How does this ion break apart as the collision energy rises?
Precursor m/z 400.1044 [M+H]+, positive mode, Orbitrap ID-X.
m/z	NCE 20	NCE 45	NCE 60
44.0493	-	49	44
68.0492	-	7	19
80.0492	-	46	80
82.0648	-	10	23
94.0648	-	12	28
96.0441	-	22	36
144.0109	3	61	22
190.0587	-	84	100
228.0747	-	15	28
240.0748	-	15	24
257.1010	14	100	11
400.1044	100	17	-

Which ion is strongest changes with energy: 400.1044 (C16H17F3N5O2S+) at the low end, 190.0587 (C7H7F3N3+) at the high end.
1. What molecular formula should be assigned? C16H16F3N5O2S
2. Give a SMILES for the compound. O=S(=O)(c1cccnc1)N1CC2CN(c3nccc(C(F)(F)F)n3)CC2C1
